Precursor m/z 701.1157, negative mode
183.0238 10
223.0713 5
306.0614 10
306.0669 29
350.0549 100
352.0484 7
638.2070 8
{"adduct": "[2M-H]-", "formula": "C15H14ClN3O5", "fragments": "350.0549 C15H13ClN3O5-", "smiles": "O=C(O)Cn1ccc(NC(=O)Cc2cc(Cl)c3c(c2)OCCO3)n1", "instrument": "Bruker timsTOF Pro 2", "collision_energy": "20/40/60 eV combined", "ccs": "288.7"}
